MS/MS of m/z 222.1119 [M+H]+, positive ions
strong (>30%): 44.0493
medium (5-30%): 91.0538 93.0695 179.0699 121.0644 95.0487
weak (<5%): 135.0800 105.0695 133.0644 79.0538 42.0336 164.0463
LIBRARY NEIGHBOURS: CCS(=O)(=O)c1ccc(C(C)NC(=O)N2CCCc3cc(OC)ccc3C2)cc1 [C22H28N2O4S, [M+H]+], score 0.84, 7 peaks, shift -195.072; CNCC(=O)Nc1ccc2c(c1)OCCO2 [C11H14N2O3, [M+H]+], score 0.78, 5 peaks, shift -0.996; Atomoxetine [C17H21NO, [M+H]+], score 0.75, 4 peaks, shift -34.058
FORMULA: C12H15NO3
PRECURSOR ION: C12H16NO3+
DIAGNOSTIC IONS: 91.0538 = benzyl/tropylium
CLASS: Tetrahydroisoquinolines
NP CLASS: Alkaloids > Tyrosine alkaloids
SMILES: CN1CCc2cc3c(c(OC)c2C1)OCO3
NAME: Hydrocotarnine
REPORTED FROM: Corydalis ophiocarpa, Corydalis ochotensis, Corydalis heterocarpa
INSTRUMENT: Orbitrap ID-X
COLLISION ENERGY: 60% (normalized)
